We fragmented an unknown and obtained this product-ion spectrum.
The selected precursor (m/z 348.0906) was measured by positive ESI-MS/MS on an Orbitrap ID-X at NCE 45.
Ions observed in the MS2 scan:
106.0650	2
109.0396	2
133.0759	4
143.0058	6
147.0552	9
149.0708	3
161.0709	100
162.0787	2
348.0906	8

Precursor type [M+H]+; M(neutral) = 348.0906 - 1.0073 = 347.0833 Da.
Entry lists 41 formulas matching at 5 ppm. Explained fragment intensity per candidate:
C10H17N7O3S2 -0.3 ppm, 100%
C15H11F2N5O3 +0.9 ppm, 100%
C17H15ClFN3O2 -1.0 ppm, 100%
Peak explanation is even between C17H15ClFN3O2 and C10H17N7O3S2. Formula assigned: C17H15ClFN3O2 (-1.0 ppm, RDBE 11).
Explaining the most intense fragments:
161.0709 C9H9N2O+, loss of C8H7ClFNO
149.0708 C8H9N2O+, loss of C9H7ClFNO
147.0552 C8H7N2O+, loss of C9H9ClFNO
143.0058 C7H5ClF+, loss of C10H11N3O2
133.0759 C8H9N2+, loss of C9H7ClFNO2
Structure: Cn1nccc1-c1ccc(CNC(=O)Cc2c(F)cccc2Cl)o1 (C17H15ClFN3O2).
